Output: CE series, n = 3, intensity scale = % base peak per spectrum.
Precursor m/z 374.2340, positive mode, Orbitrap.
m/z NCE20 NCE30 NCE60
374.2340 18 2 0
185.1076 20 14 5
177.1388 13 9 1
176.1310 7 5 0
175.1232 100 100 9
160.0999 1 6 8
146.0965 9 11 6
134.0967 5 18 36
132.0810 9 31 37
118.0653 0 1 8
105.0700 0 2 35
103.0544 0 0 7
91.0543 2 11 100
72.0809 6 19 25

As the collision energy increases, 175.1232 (C11H15N2+) gives way to 91.0543 (C7H7+) as the dominant ion.
Ion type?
[M+H]+
State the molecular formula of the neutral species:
C23H27N5
Ontology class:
Azoles / Pyrazoles
Enter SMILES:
Cc1nn(-c2ccccc2)c(C)c1C=NN1CCN(Cc2ccccc2)CC1
What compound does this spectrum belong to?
SANT-1
